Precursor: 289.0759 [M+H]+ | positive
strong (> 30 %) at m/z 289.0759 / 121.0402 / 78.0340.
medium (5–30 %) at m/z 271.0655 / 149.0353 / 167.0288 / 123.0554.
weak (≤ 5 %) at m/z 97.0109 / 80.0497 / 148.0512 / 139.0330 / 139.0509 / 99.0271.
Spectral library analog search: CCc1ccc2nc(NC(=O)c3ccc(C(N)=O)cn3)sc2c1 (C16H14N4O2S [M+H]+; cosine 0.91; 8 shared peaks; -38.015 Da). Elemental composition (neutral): C13H12N4O2S. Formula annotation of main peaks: 271.0655 C13H11N4OS+; 167.0288 C7H7N2OS+; 149.0353 C7H5N2O2+; 121.0402 C6H5N2O+; 78.0340 C5H4N+. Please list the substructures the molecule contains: amide; pyridine; thiazole. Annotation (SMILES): NC(=O)c1ccc(C(=O)Nc2nc3c(s2)CCC3)nc1. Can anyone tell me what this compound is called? N2-{4H,5H,6H-cyclopenta[d][1,3]thiazol-2-yl}pyridine-2,5-dicarboxamide. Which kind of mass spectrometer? Bruker timsTOF Pro 2. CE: 20/40/60 eV combined. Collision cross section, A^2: 167.6.
